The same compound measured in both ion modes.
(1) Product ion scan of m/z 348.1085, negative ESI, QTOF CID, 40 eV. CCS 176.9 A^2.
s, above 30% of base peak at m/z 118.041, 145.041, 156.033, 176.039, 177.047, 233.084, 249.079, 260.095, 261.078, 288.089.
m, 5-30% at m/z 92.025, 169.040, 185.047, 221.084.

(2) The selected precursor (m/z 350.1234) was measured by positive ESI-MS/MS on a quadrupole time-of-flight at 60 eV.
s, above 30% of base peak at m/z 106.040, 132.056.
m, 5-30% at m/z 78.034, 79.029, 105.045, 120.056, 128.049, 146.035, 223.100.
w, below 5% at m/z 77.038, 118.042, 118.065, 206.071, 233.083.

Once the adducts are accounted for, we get 349.1158 from 348.1085 as [M-H]-; 349.1161 from 350.1234 as [M+H]+.
{"formula": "C16H14F3N5O", "fragments": "from the [M+H]+ precursor, 120.056 C6H6N3+, 105.045 C6H5N2+", "name": "2-[({imidazo[1,2-a]pyrimidin-2-yl}methyl)amino]-N-(2,2,2-trifluoroethyl)benzamide", "smiles": "O=C(NCC(F)(F)F)c1ccccc1NCc1cn2cccnc2n1"}
